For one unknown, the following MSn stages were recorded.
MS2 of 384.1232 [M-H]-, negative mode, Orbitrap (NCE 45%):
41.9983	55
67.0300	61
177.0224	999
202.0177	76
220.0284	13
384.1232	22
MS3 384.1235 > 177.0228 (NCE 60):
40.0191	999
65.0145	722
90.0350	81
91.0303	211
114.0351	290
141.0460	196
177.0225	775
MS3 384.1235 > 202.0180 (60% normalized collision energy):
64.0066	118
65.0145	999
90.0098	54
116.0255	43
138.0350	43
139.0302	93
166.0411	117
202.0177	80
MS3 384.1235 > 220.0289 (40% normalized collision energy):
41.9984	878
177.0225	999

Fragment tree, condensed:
C19H19ClN5O2- -(C10H13N3O2)-> C9H6ClN2-
C19H19ClN5O2- -(C9H14N2O2)-> C10H5ClN3-
C19H19ClN5O2- -(C9H12N2O)-> C10H7ClN3O-
Give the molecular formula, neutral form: C19H20ClN5O2. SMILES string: O=C(NC1CC(Cn2ccnc2)CC1O)c1cn[nH]c1-c1ccc(Cl)cc1.
